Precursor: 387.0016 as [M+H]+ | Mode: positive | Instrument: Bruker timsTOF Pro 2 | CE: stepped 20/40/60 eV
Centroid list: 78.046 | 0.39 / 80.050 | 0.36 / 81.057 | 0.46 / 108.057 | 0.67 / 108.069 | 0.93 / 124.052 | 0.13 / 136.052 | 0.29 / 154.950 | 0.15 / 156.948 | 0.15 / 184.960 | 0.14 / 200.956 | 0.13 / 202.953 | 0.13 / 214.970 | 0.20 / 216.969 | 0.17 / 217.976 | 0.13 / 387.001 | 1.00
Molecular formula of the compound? C14H15BrN2O4S. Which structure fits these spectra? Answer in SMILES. COc1cc(S(=O)(=O)Nc2cccc(C)n2)c(OC)cc1Br.
